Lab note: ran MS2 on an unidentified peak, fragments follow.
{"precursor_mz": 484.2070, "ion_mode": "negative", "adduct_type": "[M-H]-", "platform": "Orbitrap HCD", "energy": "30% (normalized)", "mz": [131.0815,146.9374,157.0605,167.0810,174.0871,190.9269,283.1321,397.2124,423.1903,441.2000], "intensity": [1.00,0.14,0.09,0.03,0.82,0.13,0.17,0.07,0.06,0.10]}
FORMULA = C25H31N3O7
NAME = EiM07-29236
SMILES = Cc1c(CC(=O)NC(CCCNC(N)=O)C(=O)O)c(=O)oc2c(C)c3occ(C(C)(C)C)c3cc12
